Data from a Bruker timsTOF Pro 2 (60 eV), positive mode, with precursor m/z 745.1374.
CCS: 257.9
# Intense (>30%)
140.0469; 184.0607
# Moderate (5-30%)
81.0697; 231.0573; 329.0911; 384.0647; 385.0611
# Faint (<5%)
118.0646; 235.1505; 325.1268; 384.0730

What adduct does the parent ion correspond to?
[2M+Na]+
So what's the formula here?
C16H15N3O5S
Annotated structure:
Cc1ccc(S(=O)(=O)N2c3ccccc3CC2C(N)=O)cc1[N+](=O)[O-]
